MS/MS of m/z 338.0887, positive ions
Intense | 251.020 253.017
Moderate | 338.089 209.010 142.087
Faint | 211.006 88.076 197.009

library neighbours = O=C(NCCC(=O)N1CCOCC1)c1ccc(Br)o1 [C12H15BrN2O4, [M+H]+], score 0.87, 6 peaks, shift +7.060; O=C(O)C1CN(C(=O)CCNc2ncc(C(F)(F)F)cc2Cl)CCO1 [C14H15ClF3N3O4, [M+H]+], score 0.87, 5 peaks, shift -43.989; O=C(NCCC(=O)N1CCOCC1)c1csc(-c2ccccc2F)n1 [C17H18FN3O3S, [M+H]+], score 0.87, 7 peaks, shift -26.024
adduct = [M+H]+
neutral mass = 337.0805
formula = C13H15ClF3N3O2
smiles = O=C(CCNc1ncc(C(F)(F)F)cc1Cl)N1CCOCC1
instrument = Bruker timsTOF Pro 2
collision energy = 20 eV
ccs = 172.9
